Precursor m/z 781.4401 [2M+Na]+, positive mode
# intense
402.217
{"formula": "C23H29N3O2", "instrument": "Bruker timsTOF Pro 2", "collision_energy": "40 eV", "ccs": "287.7"}
